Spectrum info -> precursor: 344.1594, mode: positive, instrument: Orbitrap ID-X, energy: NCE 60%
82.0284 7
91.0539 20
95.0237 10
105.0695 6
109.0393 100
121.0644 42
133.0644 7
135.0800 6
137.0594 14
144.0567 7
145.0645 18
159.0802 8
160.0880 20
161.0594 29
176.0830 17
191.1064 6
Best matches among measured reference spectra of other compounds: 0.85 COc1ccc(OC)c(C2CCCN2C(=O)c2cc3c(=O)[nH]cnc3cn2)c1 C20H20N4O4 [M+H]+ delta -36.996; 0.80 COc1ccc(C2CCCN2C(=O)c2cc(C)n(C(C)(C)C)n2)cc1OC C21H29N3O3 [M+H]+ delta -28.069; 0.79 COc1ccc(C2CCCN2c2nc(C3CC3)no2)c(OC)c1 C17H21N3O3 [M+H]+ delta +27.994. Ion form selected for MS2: [M+H]+. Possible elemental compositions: C18H24ClF2NO (+2.0 ppm), C18H21N3O4 (-3.2 ppm), C10H23ClFN7O3 (-4.0 ppm); 23 CHNOPSFCl formulas within 5 ppm. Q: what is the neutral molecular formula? C18H21N3O4. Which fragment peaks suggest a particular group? 91.0539 = benzyl/tropylium. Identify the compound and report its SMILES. COc1ccc(OC)c(C2CCCN2C(=O)c2ccnc(OC)n2)c1.
